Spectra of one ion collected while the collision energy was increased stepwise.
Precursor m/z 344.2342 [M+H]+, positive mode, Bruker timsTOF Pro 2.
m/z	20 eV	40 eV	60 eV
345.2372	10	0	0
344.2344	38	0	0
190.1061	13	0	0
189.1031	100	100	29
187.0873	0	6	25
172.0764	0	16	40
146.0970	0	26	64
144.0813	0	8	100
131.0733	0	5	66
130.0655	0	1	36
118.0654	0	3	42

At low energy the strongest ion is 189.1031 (C11H13N2O+), but at high energy 144.0813 (C10H10N+) outgrows it.
1. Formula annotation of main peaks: 189.1031 C11H13N2O+; 187.0873 C11H11N2O+; 172.0764 C11H10NO+; 146.0970 C10H12N+; 144.0813 C10H10N+; 131.0733 C9H9N+; 130.0655 C9H8N+; 118.0654 C8H8N+
2. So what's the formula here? C20H29N3O2
3. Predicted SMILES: CC1CCC(N(C)C(=O)CN2CCCc3c(C(N)=O)cccc32)CC1
